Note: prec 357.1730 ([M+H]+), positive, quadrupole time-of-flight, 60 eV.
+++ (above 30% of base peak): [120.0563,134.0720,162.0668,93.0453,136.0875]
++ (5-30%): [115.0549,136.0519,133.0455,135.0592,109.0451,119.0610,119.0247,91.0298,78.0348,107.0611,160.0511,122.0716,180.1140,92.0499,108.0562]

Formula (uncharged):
C19H21FN4O2
What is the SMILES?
O=C(Nc1cccnc1N1CCOCC1)NC1CC1c1cccc(F)c1
